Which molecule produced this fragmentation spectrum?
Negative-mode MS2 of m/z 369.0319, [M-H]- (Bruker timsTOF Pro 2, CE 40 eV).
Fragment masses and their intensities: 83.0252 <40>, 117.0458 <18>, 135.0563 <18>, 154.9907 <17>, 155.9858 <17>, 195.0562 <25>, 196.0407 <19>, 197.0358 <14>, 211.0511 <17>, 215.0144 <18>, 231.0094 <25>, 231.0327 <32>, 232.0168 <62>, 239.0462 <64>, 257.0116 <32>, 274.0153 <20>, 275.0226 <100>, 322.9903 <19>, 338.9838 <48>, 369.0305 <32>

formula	C15H15ClN2O5S
smiles	COc1cc(S(=O)(=O)Nc2ccccc2C(N)=O)c(OC)cc1Cl
